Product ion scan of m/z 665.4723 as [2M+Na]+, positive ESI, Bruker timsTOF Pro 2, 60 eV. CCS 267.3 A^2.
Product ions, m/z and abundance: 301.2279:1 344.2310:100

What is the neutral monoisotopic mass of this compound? 321.2416. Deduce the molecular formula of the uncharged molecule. C18H31N3O2.
